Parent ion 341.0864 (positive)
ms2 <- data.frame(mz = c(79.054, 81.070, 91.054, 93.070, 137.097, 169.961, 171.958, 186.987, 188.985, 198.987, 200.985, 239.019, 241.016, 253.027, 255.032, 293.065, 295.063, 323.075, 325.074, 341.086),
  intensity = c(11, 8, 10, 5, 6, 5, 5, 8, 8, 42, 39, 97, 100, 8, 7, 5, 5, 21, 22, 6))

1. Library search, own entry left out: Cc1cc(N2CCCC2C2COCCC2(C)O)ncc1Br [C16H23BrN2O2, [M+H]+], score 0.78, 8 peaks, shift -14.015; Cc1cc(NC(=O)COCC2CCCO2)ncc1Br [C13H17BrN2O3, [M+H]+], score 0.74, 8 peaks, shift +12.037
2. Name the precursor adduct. [M+H]+
3. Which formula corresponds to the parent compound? C15H21BrN2O2
4. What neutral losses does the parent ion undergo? H2O (water) to 323.075
5. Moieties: alcohol; pyridine; pyrrolidine; aryl bromide
6. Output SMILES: Cc1nc(N2CCCC2C2COCCC2O)ccc1Br
7. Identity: 3-[1-(5-bromo-6-methylpyridin-2-yl)pyrrolidin-2-yl]oxan-4-ol
8. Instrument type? Bruker timsTOF Pro 2
9. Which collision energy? 40 eV
10. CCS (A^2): 166.9
